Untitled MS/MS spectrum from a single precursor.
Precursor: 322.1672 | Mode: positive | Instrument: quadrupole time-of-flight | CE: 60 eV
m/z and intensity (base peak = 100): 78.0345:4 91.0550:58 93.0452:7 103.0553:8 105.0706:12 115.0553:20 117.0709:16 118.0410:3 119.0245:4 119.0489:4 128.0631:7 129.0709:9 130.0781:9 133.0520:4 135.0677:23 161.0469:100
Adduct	[M+H]+
Fragments	161.0469 C7H5N4O+, 135.0677 C6H7N4+, 117.0709 C9H9+, 115.0553 C9H7+, 91.0550 C7H7+
Formula	C18H19N5O
Smiles	CC1(C)C(NC(=O)Nc2nc3ccccn3n2)C1c1ccccc1
